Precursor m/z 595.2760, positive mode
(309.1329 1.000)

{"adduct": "[2M+Na]+", "formula": "C15H18N4O2", "fragments": "309.1329 C15H18N4NaO2+", "instrument": "Bruker timsTOF Pro 2", "collision_energy": "20/40/60 eV combined", "ccs": "237.8"}
